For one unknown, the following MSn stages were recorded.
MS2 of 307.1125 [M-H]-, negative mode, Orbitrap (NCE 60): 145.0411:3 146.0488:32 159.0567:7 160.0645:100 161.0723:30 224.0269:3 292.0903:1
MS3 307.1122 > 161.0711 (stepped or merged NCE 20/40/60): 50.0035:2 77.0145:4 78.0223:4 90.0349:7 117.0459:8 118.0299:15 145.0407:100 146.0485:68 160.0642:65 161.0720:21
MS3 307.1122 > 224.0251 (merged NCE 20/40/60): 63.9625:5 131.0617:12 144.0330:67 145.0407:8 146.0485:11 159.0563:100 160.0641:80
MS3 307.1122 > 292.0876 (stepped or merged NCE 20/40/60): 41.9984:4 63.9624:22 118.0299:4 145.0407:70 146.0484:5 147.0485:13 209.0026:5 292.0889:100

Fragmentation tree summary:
C15H19N2O3S- -(C6H10O2S)-> C9H9N2O-
C15H19N2O3S- -(C6H11)-> C9H8N2O3S-
C15H19N2O3S- -(CH3)-> C14H16N2O3S-
1. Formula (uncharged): C15H20N2O3S
2. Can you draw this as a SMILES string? CN1C(=O)Cc2cc(NS(=O)(=O)C3CCCCC3)ccc21
